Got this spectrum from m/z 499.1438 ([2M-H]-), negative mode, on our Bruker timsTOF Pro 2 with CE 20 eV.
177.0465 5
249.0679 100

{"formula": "C12H11FN2O3", "fragments": "249.0679 C12H10FN2O3-, 177.0465 C9H6FN2O-", "smiles": "c1ccc2[nH]c(C(=O)NCCC(=O)O)cc2c1F", "name": "3-[(4-fluoro-1H-indol-2-yl)formamido]propanoic acid"}
